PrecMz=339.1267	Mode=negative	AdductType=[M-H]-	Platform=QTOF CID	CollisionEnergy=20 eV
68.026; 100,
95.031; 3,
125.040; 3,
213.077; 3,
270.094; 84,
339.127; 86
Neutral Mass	340.1336
Formula	C18H17FN4O2
Precursor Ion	C18H16FN4O2-
Smiles	COc1ccc(F)cc1C(=O)NC(Cn1cncn1)c1ccccc1
